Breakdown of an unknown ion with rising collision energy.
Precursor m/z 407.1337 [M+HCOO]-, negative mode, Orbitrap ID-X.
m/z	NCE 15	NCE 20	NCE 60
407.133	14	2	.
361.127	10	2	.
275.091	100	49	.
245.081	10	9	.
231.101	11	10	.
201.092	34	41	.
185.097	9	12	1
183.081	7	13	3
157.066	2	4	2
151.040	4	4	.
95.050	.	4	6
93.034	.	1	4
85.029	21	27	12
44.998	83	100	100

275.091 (C15H15O5-) dominates at low energy and 44.998 (CHO2-) at high energy.
- Which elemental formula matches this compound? C19H22O7
- Chemical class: Terpene lactones
- What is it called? Deacetylorientalide
- Report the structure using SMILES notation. C=C(C)C(=O)OC1C(O)C(C=O)=CCCC(CO)=CC2OC(=O)C(=C)C21
